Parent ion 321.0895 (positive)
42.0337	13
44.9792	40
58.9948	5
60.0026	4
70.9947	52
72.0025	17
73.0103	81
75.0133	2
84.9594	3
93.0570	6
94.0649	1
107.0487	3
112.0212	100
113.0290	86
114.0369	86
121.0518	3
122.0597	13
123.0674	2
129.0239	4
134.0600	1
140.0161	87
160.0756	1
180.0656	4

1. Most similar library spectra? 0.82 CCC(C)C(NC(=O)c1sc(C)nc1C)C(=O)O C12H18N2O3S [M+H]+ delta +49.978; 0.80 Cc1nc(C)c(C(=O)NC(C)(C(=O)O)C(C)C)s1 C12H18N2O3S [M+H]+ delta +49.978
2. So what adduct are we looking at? [M+H]+
3. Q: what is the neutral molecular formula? C15H16N2O4S
4. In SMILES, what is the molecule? Cc1nc(C)c(C(=O)Nc2ccc(OCC(=O)O)cc2C)s1
5. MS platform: Orbitrap ID-X
6. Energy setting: 60% (normalized)
